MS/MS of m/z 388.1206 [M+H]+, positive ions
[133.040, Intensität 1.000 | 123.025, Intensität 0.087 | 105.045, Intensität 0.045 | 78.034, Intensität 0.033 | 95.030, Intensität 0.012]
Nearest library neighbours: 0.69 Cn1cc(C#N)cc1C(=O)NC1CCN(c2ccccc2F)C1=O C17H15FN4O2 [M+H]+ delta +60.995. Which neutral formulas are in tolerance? C21H14FN5O2 (+0.4 ppm), C13H21ClF3N5OS (+6.7 ppm), C18H24ClFNO3P (-8.6 ppm), C16H12F3N9 (-8.9 ppm), C26H14FN3 (-10.0 ppm); 131 CHNOPSFCl formulas within 10 ppm. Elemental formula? C21H14FN5O2. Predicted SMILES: Cn1c(C#N)ccc1-c1nc(-c2cccc(NC(=O)c3ccccc3F)c2)no1. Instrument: Bruker timsTOF Pro 2. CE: 40 eV. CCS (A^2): 200.9.
